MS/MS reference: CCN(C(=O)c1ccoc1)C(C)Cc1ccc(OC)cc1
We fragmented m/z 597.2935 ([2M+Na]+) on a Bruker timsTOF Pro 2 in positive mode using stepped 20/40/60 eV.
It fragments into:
310.1413 (100)
CCS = 227.6
